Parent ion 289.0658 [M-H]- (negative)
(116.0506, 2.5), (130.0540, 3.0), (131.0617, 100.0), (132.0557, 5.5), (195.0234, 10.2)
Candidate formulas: C14H14N2O3S (+1.9 ppm), C7H17ClFN4O3P (+6.9 ppm), C14H11FN2O4 (+9.6 ppm); 54 CHNOPSFCl formulas within 10 ppm. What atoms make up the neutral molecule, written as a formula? C14H14N2O3S. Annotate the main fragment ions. 195.0234 C8H7N2O2S-. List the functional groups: nitrile; sulfonamide; benzene ring; furan. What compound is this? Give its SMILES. Cc1cc(C#N)ccc1S(=O)(=O)NCc1ccoc1C. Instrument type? Bruker timsTOF Pro 2. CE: 40 eV. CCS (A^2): 163.2.
